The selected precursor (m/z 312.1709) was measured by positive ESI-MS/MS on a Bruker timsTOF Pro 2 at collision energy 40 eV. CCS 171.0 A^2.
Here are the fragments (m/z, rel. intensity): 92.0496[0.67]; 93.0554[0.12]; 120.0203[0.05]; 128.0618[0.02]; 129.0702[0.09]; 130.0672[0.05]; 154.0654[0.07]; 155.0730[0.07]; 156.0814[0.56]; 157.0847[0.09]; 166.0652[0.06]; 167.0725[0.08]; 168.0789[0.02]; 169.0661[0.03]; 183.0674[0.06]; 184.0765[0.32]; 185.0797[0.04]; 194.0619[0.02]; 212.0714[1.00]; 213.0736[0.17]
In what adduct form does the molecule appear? [M+H]+
Give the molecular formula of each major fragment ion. 212.0714 C13H10NO2+, 184.0765 C12H10NO+, 167.0725 C12H9N+, 156.0814 C11H10N+, 92.0496 C6H6N+
Which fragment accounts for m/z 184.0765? C12H10NO+
Elemental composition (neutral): C18H21N3O2
Identify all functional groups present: amide; secondary amine; benzene ring; pyridine; piperazine
Elucidated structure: CC1CN(C(=O)c2cccc(OCc3cccnc3)c2)CCN1
Common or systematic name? 3-methyl-1-{3-[(pyridin-3-yl)methoxy]benzoyl}piperazine
